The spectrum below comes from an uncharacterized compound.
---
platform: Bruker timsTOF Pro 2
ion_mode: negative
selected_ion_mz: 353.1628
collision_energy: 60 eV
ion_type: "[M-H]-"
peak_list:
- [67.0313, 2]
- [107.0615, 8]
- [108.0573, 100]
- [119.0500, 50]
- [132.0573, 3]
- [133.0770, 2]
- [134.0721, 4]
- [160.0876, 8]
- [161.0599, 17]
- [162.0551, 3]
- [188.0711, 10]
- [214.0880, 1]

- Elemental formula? C19H22N4O3
- Please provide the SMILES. Cc1nccc(NC2COCCC2NC(=O)c2ccc3c(c2)COC3)n1
